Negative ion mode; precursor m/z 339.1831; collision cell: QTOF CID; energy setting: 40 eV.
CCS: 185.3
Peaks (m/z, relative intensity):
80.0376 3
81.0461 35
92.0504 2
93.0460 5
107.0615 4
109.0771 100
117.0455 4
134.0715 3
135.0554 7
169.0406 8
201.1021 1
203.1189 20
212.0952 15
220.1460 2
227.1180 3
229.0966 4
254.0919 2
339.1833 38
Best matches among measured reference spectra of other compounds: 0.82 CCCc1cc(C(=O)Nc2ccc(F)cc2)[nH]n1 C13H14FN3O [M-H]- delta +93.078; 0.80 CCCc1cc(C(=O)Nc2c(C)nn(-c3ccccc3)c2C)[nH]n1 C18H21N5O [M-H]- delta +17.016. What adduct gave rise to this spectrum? [M-H]-. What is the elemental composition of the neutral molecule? C19H24N4O2. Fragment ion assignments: 212.0952 C13H12N2O-; 203.1189 C12H15N2O-; 169.0406 C10H5N2O-; 109.0771 C6H9N2-; 81.0461 C4H5N2-. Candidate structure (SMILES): CCCc1cc(C(=O)Nc2ccccc2C(=O)N2CCCCC2)[nH]n1.
